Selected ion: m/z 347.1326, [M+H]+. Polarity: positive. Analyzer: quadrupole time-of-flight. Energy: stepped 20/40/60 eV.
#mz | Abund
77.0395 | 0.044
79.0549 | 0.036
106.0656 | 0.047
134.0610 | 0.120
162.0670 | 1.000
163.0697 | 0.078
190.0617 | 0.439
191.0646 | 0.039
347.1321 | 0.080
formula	C17H16F2N4O2
groups	amide; benzene ring; pyrazole; pyrimidine; aryl fluoride
smiles	Cc1[nH]c2ccnn2c(=O)c1CC(=O)NCCc1cc(F)cc(F)c1
